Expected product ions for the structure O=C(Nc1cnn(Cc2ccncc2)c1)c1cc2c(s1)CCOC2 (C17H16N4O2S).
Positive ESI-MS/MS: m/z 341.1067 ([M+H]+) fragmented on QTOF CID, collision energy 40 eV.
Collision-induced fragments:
<peaks>
167.0164[100]
137.0059[51]
80.0501[32]
158.0718[21]
311.0964[21]
93.0577[20]
232.0542[17]
174.0898[11]
92.0500[10]
122.0353[9]
173.0826[9]
149.0058[8]
119.0607[8]
111.0266[7]
131.0609[7]
109.0110[6]
262.0646[5]
201.0778[5]
</peaks>
CCS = 196.5
